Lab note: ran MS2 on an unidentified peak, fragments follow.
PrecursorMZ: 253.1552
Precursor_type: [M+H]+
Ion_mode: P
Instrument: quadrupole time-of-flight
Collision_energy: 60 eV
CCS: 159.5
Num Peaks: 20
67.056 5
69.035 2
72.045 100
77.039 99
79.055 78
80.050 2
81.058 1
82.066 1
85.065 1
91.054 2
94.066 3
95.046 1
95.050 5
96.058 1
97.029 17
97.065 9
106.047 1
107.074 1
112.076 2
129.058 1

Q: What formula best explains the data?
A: C13H20N2O3
Q: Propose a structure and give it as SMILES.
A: CN(C)C(=O)C1(C(=O)NC2CC3CCC2O3)CC1
